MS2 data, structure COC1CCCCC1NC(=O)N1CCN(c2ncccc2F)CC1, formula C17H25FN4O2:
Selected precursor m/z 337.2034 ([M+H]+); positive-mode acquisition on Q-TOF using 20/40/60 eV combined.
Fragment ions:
81.070 [3.3] (C6H9+), 96.025 [6.8] (C5H3FN+), 112.056 [6.5], 113.052 [5.0] (C5H6FN2+), 119.061 [4.2] (C7H7N2+), 137.052 [3.1] (C7H6FN2+), 139.067 [97.0] (C7H8FN2+), 165.083 [5.9] (C9H10FN2+), 166.079 [7.2] (C8H9FN3+), 182.110 [100.0] (C9H13FN3+), 208.089 [8.5] (C10H11FN3O+), 305.178 [2.5] (C16H22FN4O+), 337.204 [7.5] (C17H26FN4O2+)
CCS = 181.8
